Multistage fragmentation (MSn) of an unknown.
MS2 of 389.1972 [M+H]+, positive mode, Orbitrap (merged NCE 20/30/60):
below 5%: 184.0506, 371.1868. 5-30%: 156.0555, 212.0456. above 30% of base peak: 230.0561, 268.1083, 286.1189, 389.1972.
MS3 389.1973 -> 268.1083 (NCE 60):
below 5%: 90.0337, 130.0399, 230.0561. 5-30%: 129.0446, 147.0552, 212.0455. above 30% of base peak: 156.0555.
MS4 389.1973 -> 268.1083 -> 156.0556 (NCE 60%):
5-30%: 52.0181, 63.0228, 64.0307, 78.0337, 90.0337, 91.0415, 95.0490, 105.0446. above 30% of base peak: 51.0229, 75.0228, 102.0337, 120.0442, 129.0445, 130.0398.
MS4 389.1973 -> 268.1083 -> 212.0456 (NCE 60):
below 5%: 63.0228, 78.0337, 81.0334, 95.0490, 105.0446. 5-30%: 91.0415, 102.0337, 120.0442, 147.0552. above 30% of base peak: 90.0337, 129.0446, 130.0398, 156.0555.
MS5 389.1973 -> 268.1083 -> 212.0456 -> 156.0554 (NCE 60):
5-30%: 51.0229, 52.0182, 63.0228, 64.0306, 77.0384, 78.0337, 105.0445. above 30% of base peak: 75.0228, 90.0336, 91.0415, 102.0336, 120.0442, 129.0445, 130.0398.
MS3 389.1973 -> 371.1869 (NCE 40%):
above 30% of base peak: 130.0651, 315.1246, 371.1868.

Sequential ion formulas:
C23H25N4O2+ -(C8H11N)-> C15H14N3O2+ -(C6H8O2)-> C9H6N3+
C23H25N4O2+ -(C8H11N)-> C15H14N3O2+ -(C4H8)-> C11H6N3O2+ -(C2O2)-> C9H6N3+
C23H25N4O2+ -(H2O)-> C23H23N4O+
Question: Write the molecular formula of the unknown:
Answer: C23H24N4O2
Question: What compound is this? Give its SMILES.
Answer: CCN(C(=O)c1cc2c(=O)n(CC(C)C)c3ccccc3n2n1)c1ccccc1
Question: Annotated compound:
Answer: N-ETHYL-5-(2-METHYLPROPYL)-4-OXO-N-PHENYL-4H,5H-PYRAZOLO[1,5-A]QUINOXALINE-2-CARBOXAMIDE
